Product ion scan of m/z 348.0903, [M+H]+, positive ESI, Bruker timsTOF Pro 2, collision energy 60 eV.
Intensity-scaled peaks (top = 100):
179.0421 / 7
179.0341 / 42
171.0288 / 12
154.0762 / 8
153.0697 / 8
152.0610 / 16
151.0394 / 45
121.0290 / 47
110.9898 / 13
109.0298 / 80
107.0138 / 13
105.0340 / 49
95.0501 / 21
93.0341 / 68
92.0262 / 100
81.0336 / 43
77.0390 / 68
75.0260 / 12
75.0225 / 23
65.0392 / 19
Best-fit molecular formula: C17H17NO5S. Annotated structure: O=C(O)COc1cccc(C(=O)N2CCOC(c3ccsc3)C2)c1.
